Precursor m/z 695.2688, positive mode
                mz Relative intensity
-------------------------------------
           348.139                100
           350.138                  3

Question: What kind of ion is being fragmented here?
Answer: [2M+H]+
Question: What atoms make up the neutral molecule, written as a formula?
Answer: C17H21N3O3S
Question: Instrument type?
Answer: Bruker timsTOF Pro 2
Question: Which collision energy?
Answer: 20 eV
Question: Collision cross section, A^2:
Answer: 276.6
